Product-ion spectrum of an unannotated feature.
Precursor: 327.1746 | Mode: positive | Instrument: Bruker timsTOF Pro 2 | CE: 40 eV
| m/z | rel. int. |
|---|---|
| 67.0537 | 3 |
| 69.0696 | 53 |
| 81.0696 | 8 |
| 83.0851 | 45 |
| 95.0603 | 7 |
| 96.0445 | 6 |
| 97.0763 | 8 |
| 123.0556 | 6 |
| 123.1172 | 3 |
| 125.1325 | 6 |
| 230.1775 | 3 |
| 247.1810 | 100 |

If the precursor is [M+H]+, then M = 327.1746 - 1.0073 = 326.1673 Da.
Accurate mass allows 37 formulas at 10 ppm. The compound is C16H26N2O3S (+2.8 ppm, 5 rings plus double bonds).
MS2 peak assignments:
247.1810 C15H23N2O+, loss of CH4O2S
123.0556 C6H7N2O+, loss of C10H20O2S
97.0763 C5H9N2+, loss of C11H18O3S
95.0603 C5H7N2+, loss of C11H20O3S
83.0851 C6H11+, loss of C10H16N2O3S
81.0696 C6H9+, loss of C10H18N2O3S
69.0696 C5H9+, loss of C11H18N2O3S
Bond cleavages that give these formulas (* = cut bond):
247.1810 *C1(c2noc(C3CCC(C(C)C)CC3)n2)CCC1
123.0556 *c1nc(C2(*)CCC2)no1
81.0696 *C1CCC(*)CC1
Matched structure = 3-(1-methanesulfonylcyclobutyl)-5-[(1r,4r)-4-(propan-2-yl)cyclohexyl]-1,2,4-oxadiazole, C16H26N2O3S, CC(C)C1CCC(c2nc(C3(S(C)(=O)=O)CCC3)no2)CC1
